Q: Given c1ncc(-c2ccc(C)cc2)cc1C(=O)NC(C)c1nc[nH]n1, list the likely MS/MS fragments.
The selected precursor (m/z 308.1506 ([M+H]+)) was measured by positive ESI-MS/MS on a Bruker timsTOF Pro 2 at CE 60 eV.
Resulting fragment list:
115.0548 0.61
141.0706 0.46
153.0579 0.45 <C11H7N+>
154.0654 0.24 <C11H8N+>
167.0738 1.00 <C12H9N+>
168.0812 0.64 <C12H10N+>
169.0888 0.33 <C12H11N+>
170.0969 0.21 <C12H12N+>
Ion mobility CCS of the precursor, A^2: 183.1
